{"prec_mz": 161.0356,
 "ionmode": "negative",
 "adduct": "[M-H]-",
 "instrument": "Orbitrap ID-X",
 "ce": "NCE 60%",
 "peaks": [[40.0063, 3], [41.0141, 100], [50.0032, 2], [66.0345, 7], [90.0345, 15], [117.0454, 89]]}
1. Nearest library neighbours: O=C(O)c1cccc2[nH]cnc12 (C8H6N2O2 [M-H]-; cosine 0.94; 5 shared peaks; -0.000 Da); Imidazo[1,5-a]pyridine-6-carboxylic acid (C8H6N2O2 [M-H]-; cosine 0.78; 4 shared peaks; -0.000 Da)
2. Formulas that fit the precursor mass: C8H6N2O2 (-0.3 ppm)
3. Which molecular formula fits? C8H6N2O2
4. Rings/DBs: 7
5. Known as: Indazole-3-carboxylic acid
6. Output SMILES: O=C(O)c1n[nH]c2ccccc12
